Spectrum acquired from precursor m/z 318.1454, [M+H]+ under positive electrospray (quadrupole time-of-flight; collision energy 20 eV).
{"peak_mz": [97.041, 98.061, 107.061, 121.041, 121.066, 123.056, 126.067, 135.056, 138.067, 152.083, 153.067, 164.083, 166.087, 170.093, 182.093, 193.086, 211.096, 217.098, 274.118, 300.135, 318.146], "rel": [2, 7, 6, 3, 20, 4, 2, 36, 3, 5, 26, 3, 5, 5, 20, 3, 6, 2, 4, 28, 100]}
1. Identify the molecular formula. C16H19N3O4
2. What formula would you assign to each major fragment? 300.135 C16H18N3O3+; 182.093 C8H12N3O2+; 166.087 C9H12NO2+; 153.067 C7H9N2O2+; 135.056 C7H7N2O+; 121.066 C8H9O+; 107.061 C6H7N2+; 98.061 C5H8NO+
3. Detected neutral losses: H2O (water) to 300.135
4. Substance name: 2-(4-methylphenoxy)-N-[(3S,4S)-4-(1H-pyrazol-4-yloxy)oxolan-3-yl]acetamide
5. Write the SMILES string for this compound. Cc1ccc(OCC(=O)NC2COCC2Oc2cn[nH]c2)cc1
